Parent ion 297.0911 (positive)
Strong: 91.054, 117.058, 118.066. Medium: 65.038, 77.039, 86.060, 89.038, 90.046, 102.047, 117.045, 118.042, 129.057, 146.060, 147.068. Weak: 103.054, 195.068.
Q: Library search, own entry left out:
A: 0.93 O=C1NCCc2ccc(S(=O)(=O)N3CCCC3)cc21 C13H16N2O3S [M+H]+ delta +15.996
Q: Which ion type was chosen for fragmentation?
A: [M+H]+
Q: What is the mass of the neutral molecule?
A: 296.0831
Q: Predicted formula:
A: C13H16N2O4S
Q: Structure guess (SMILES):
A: O=C1NCCc2ccc(S(=O)(=O)N3CCOCC3)cc21
Q: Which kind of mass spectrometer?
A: Bruker timsTOF Pro 2
Q: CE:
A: 60 eV
Q: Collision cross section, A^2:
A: 169.3
